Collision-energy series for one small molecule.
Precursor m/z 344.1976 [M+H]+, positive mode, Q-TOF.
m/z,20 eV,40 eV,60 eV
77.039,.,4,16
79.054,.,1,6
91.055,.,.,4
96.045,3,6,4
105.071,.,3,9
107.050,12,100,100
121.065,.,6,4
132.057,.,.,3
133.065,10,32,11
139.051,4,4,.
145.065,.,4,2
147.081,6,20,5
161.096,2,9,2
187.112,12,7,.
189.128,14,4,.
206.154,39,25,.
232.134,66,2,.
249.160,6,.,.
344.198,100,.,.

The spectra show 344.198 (C19H26N3O3+) as the strongest signal at low energy, with 107.050 (C7H7O+) taking its place at high energy.
Fragment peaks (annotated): 232.134 C14H18NO2+, 206.154 C13H20NO+, 189.128 C13H17O+, 187.112 C13H15O+, 147.081 C10H11O+, 133.065 C9H9O+, 107.050 C7H7O+, 77.039 C6H5+. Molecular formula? C19H25N3O3. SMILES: c1(CCC2CCN(C(=O)NCc3cc(C)no3)CC2)ccc(O)cc1.
